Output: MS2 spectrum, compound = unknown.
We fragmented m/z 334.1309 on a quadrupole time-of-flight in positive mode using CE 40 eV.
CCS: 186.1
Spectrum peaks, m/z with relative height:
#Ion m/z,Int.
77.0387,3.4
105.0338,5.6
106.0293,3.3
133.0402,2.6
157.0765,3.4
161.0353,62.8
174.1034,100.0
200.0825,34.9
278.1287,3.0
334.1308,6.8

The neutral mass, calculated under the [M+H]+ assumption, is 334.1309 - 1.0073 = 333.1236 Da.
Accurate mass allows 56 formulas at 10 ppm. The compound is C18H15N5O2 (+3.1 ppm, 14 rings plus double bonds).
Key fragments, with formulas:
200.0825 C11H10N3O+, loss of C7H6N2O
174.1034 C10H12N3+, loss of C8H4N2O2
161.0353 C8H5N2O2+, loss of C10H11N3
157.0765 C10H9N2+, loss of C8H7N3O2
105.0338 C7H5O+, loss of C11H11N5O
77.0387 C6H5+, loss of C12H11N5O2; phenyl
Pretty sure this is 5-(furan-2-yl)-N-[3-(1-methyl-1H-imidazol-2-yl)phenyl]-1H-pyrazole-3-carboxamide, C18H15N5O2, SMILES O=C(Nc1cccc(-c2nccn2C)c1)c1cc(-c2ccco2)[nH]n1.
